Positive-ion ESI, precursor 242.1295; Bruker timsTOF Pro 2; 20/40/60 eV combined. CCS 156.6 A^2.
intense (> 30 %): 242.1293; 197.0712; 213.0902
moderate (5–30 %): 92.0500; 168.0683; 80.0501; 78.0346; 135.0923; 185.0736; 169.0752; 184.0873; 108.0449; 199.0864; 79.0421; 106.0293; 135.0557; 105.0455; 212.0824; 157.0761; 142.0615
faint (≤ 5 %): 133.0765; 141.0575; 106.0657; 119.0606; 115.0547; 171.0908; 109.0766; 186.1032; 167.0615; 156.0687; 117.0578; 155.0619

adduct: [M+H]+
formula: C14H15N3O
precursor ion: C14H16N3O+
fragments: 213.0902 C12H11N3O+; 197.0712 C12H9N2O+; 92.0500 C6H6N+
neutral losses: C2H7N (dimethylamine or ethylamine) to 197.0712
smiles: CCN(C(=O)c1cccnc1)c1ncccc1C
